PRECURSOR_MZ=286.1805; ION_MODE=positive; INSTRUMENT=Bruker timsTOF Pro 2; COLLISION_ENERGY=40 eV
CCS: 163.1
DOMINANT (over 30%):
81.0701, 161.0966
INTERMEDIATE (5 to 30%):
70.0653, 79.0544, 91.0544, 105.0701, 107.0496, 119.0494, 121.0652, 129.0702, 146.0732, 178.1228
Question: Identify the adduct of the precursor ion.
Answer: [M+H-NH3]+
Question: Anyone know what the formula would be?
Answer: C18H26N2O2
Question: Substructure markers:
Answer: 91.0544 = benzyl/tropylium, 70.0653 = pyrrolinium (proline/pyrrolidine immonium)
Question: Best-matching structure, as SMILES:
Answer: COc1ccccc1C1CCCN1C(=O)C1CCCC(N)C1
